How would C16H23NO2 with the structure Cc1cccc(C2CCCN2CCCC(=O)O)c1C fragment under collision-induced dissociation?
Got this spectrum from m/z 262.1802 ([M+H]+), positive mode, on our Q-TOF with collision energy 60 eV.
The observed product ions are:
strong (>30%): 128.0630 [C10H8+] 129.0706 [C10H9+]
medium (5-30%): 91.0552 [C7H7+] 105.0706 [C8H9+] 115.0551 [C9H7+] 119.0869 [C9H11+] 127.0551 [C10H7+] 143.0864 [C11H11+]
CCS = 160.2
